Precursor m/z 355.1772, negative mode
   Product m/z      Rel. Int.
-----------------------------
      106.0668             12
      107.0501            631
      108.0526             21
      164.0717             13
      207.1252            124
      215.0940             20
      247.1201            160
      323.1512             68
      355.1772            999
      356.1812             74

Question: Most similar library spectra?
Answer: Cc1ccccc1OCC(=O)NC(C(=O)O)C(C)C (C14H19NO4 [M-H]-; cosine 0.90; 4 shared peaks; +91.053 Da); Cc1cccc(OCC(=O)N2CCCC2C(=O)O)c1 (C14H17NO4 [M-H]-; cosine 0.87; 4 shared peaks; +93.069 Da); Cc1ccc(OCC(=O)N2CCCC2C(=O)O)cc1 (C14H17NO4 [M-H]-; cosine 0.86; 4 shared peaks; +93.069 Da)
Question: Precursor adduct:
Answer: [M-H]-
Question: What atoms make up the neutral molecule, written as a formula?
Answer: C19H24N4O3
Question: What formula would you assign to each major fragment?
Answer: 247.1201 C12H15N4O2-, 207.1252 C10H15N4O-, 107.0501 C7H7O-
Question: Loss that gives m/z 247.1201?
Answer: C7H8O
Question: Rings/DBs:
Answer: 10
Question: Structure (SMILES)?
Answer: C1C(OC)CN(C(=O)COc2ccc(C)cc2)C1c1nc(C2CC2)n[nH]1
Question: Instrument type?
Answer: Bruker timsTOF Pro 2
Question: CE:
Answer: 20 eV
Question: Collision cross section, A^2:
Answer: 201.9
